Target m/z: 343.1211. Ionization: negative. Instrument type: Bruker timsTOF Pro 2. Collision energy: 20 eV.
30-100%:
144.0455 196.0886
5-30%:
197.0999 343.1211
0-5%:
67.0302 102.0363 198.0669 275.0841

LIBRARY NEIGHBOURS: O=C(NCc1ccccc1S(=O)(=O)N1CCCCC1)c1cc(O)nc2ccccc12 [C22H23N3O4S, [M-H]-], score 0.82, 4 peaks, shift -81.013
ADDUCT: [M-H]-
CANDIDATE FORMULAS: C13H22F2O8 (+0.3 ppm), C20H16N4O2 (+3.1 ppm), C15H16F4N4O (+6.8 ppm), C13H13FN10O (+7.5 ppm), C25H16N2 (-8.6 ppm); 70 CHNOPSFCl formulas within 10 ppm
FORMULA: C20H16N4O2
FRAGMENTS: 144.0455 C9H6NO-
GROUPS: amide; benzene ring; pyrazole
SMILES: c1cccc(NC(=O)c2cc(-c3ccccc3)on2)c1Cn1cccn1
